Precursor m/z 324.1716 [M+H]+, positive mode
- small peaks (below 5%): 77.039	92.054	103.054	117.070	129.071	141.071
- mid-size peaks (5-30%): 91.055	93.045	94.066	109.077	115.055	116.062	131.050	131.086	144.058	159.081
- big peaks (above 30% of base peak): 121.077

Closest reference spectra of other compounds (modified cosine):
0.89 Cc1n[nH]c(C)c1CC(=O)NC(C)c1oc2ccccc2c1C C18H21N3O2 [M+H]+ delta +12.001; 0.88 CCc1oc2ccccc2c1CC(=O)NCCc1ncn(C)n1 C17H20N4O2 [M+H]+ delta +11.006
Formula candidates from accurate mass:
C19H21N3O2 (+2.9 ppm), C9H19F2N9O2 (+4.2 ppm), C9H25N9S2 (-9.6 ppm), C13H26ClN3O4 (+9.7 ppm); 28 CHNOPSFCl formulas within 10 ppm
Assigned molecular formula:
C19H21N3O2
Assigned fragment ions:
159.081 C11H11O+; 131.050 C9H7O+; 121.077 C7H9N2+; 109.077 C6H9N2+; 91.055 C7H7+
Assigned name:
2-(2-ethyl-1-benzofuran-3-yl)-N-[2-(5-methylpyrimidin-2-yl)ethyl]acetamide
Assigned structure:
CCc1oc2ccccc2c1CC(=O)NCCc1ncc(C)cn1
MS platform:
Bruker timsTOF Pro 2
Which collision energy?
60 eV
Collision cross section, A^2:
180.6
